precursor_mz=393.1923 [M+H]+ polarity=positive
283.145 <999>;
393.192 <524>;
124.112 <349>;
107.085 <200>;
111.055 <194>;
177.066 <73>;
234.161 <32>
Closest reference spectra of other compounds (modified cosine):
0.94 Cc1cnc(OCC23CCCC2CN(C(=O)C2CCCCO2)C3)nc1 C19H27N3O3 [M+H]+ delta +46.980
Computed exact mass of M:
392.1848
Which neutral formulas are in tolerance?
C22H24N4O3 (+0.5 ppm), C15H24N10OS (-1.3 ppm), C12H30FN4O7P (+3.6 ppm), C17H33ClN4S2 (+3.8 ppm); 49 CHNOPSFCl formulas within 5 ppm
Molecular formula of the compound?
C22H24N4O3
Peak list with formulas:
283.145 C17H19N2O2+, 177.066 C9H9N2O2+, 124.112 C8H14N+, 111.055 C5H7N2O+, 107.085 C8H11+
Structural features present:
amide, benzene ring, pyrrolidine, pyrimidine
Propose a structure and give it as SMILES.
Cc1cnc(OCC23CCCC2CN(C(=O)Cc2noc4ccccc24)C3)nc1
Which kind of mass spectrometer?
Orbitrap ID-X
CE:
NCE 20
